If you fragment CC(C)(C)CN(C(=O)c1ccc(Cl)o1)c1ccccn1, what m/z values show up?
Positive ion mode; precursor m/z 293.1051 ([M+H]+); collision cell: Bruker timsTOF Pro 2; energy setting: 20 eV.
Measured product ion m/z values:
{"peakList": {"187.0506": [100, "C10H7N2O2+"], "121.0401": [69, "C6H5N2O+"], "293.1057": [55, "C15H18ClN2O2+"], "223.0271": [35, "C10H8ClN2O2+"], "257.1290": [32, "C15H17N2O2+"], "71.0864": [14, "C5H11+"], "198.0685": [13, "C10H13ClNO+"], "128.9743": [9, "C5H2ClO2+"], "205.0170": [5, "C10H6ClN2O+"]}}
Collision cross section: 164.0
